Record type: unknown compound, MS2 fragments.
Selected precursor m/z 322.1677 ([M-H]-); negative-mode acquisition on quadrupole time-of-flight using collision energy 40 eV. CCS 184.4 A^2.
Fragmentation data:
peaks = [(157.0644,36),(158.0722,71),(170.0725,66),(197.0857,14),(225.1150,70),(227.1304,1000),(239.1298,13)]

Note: [M-H]- assumed; M = 322.1677 + 1.0073 = 323.1750 Da.
formula_candidates=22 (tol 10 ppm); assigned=C18H21N5O; error=+1.1 ppm; rdbe=11
MS2 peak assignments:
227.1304 C13H15N4-, loss of C5H5NO
225.1150 C13H13N4-, loss of C5H7NO
170.0725 C10H8N3-, loss of C8H12N2O
158.0722 C9H8N3-, loss of C9H12N2O
Cleaved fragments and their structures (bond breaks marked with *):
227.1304 *N1CCCC(c2n[nH]c(-c3ccccc3)n2)C1
225.1150 *N1CCCC(c2n[nH]c(-c3ccccc3)n2)C1
158.0722 *C(*)c1n[nH]c(-c2ccccc2)n1
Which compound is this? 1-[(3-methyl-1,2-oxazol-4-yl)methyl]-3-(5-phenyl-1H-1,2,4-triazol-3-yl)piperidine, C18H21N5O, SMILES Cc1nocc1CN1CCCC(c2n[nH]c(-c3ccccc3)n2)C1.
